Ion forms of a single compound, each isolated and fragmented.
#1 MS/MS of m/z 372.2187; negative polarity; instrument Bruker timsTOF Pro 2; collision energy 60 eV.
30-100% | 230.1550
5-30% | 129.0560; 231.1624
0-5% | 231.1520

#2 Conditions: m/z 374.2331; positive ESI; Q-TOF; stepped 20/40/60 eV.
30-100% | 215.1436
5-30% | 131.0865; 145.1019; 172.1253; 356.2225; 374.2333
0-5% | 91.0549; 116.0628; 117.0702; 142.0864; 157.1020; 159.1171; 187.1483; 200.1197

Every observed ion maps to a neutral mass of 373.2260 from 372.2187 as [M-H]-; 373.2258 from 374.2331 as [M+H]+.
Elemental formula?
C22H31NO4
Main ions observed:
from the [M-H]- precursor, 230.1550 C15H20NO-, 129.0560 C6H9O3-
Molecular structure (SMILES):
CC1(C)CCC(C)(C)c2cc(C(=O)NCC3(C(=O)O)CCOCC3)ccc21
